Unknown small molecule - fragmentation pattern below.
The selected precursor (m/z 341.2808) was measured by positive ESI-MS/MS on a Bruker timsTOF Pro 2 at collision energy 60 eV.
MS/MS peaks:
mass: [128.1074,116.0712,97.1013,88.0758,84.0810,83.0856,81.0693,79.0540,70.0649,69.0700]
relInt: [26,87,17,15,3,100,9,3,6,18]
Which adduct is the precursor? [M+H]+. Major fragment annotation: 128.1074 C7H14NO+, 116.0712 C5H10NO2+, 83.0856 C6H11+. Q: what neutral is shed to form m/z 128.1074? C12H23NO2. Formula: C19H36N2O3. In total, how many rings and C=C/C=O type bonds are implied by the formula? 3. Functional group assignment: amide, tertiary amine, morpholine. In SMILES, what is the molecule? CC1CCC(C(C)C)C(OCC(=O)NCC(C)N2CCOCC2)C1.
